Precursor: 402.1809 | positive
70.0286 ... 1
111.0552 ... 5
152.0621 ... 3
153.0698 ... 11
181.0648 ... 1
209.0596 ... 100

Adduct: [M+H]+
Formula: C24H23N3O3
Fragments: 209.0596 C14H9O2+; 153.0698 C12H9+; 152.0621 C12H8+; 111.0552 C5H7N2O+
Rdbe: 15
Smiles: Cc1nccc(OC2CCN(C(=O)c3ccccc3C(=O)c3ccccc3)CC2)n1
Instrument: Orbitrap ID-X
Collision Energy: NCE 60
